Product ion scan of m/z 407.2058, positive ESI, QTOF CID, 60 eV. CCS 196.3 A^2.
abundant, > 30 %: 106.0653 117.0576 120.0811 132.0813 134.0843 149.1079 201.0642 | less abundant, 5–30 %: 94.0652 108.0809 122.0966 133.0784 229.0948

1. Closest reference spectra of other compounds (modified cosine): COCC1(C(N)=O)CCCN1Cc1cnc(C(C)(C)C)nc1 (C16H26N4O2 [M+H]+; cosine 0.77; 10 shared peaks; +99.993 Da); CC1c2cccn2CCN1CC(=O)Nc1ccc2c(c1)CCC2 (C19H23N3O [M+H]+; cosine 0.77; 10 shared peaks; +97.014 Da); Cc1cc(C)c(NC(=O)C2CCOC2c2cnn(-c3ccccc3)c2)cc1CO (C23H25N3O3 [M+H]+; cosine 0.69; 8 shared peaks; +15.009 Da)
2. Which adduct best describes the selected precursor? [M+H]+
3. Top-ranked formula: C21H25F3N4O
4. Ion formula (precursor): C21H26F3N4O+
5. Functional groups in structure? amide, tertiary amine, aniline nitrogen, benzene ring, pyrrolidine, trifluoromethyl
6. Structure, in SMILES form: CC1c2cccn2CCN1CC(=O)Nc1cc(C(F)(F)F)ccc1N1CCCC1
